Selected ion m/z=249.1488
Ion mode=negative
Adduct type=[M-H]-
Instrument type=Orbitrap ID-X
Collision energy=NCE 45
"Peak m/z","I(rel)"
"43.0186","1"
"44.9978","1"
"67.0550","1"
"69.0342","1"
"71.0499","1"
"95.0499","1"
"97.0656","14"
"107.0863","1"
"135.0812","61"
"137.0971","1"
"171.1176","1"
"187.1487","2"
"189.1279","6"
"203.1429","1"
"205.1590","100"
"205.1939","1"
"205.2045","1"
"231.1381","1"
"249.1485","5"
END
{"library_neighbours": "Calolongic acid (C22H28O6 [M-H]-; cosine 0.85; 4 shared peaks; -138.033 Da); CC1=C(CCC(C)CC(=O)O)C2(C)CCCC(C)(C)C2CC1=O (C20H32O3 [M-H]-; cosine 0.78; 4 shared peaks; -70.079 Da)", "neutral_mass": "250.1569", "candidate_formulas": "C10H23ClN4O (+0.1 ppm), C9H23N4O2P (+0.9 ppm), C13H24F2S (-2.4 ppm), C15H22O3 (-3.3 ppm); 5 CHNOPSFCl formulas within 5 ppm", "formula": "C15H22O3", "precursor_ion": "C15H21O3-", "fragments": "205.1590 C14H21O-; 135.0812 C9H11O-; 97.0656 C6H9O-", "smiles": "OC(=O)C(=C)C1CCC2(C)CCCC(=C)C2C1O"}
